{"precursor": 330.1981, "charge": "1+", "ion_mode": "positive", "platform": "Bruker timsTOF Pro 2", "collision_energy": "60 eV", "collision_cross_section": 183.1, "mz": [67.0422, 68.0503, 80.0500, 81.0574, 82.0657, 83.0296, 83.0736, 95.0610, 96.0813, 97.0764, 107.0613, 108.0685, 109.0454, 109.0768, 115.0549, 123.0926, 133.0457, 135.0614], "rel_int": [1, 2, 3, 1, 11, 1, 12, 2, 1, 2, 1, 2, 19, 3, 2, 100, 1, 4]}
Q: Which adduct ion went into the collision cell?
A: [M+H]+
Q: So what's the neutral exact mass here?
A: 329.1903
Q: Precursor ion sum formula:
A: C19H25FN3O+
Q: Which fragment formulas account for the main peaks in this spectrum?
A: 135.0614 C9H8F+, 109.0454 C7H6F+, 83.0736 C5H9N+, 82.0657 C5H8N+
Q: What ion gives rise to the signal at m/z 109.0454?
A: C7H6F+
Q: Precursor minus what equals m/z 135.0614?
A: C10H17N3O
Q: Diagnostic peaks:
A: 109.0454 = fluorobenzyl
Q: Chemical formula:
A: C19H24FN3O
Q: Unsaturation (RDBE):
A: 9
Q: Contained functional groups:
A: amide; benzene ring; pyrrolidine; pyrazole; aryl fluoride
Q: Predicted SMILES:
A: Cc1n[nH]c(C)c1C(C)C(=O)N1CCCC1Cc1ccc(F)cc1
